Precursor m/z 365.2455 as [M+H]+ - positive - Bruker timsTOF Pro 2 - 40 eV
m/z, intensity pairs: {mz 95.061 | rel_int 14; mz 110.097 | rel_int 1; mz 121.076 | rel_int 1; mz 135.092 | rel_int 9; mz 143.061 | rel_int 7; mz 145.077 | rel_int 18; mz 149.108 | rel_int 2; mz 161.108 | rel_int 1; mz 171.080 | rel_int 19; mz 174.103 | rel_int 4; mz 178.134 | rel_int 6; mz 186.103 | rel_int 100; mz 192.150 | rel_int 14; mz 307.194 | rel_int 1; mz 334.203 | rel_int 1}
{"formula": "C21H28N6", "smiles": "Cc1cccc2c(N(C)CC3CCCN(C)C3c3cnn(C)c3)ncnc12", "name": "N,8-dimethyl-N-{[(2R,3S)-1-methyl-2-(1-methyl-1H-pyrazol-4-yl)piperidin-3-yl]methyl}quinazolin-4-amine"}
